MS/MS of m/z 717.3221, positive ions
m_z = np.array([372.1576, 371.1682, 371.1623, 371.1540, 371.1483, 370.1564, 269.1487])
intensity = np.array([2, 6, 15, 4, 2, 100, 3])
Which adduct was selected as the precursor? [2M+Na]+
Candidate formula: C18H25N3O2S
Instrument: Bruker timsTOF Pro 2
Energy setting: 40 eV
CCS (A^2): 282.2
